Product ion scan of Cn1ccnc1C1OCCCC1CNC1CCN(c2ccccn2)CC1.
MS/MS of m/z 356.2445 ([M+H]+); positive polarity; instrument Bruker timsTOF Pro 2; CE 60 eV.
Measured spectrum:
78.0350 (I=22) 83.0632 (I=5) 95.0613 (I=6) 107.0611 (I=100) 111.0558 (I=10) 121.0769 (I=32) 122.0844 (I=12) 133.0769 (I=32) 149.1079 (I=10) 161.1082 (I=9)
167.1188 (I=26) 179.1187 (I=20)
